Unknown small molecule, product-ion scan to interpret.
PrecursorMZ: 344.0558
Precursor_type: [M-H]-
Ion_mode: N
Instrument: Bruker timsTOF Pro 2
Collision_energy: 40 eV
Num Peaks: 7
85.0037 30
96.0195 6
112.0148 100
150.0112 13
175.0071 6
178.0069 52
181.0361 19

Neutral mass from [M-H]-: 344.0558 + 1.0073 = 345.0631 Da.
Within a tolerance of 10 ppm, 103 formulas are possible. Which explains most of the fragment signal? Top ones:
C15H12ClN5O3 +0.6 ppm, 100%
C10H9F2N7O5 -0.7 ppm, 100%
C14H12N5O4P +1.1 ppm, 100%
Peak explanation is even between C15H12ClN5O3 and C10H9F2N7O5. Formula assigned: C15H12ClN5O3 (+0.6 ppm, RDBE 12).
Can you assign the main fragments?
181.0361 C6H5N4O3-, loss of C9H6ClN
175.0071 C9H4ClN2-, loss of C6H7N3O3
150.0112 C8H5ClN-, loss of C7H6N4O3
112.0148 C3H2N3O2-, loss of C12H9ClN2O
96.0195 C3H2N3O-, loss of C12H9ClN2O2
Bond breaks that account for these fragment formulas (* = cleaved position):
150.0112 *c1cc2cc(Cl)ccc2n1*
112.0148 *c1n[nH]cc1[N+](=O)[O-]
96.0195 *c1n[nH]cc1[N+](*)=O
The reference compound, C1c2cc3cc(Cl)ccc3n2CCN1C(=O)c1n[nH]cc1[N+](=O)[O-], has the formula C15H12ClN5O3.
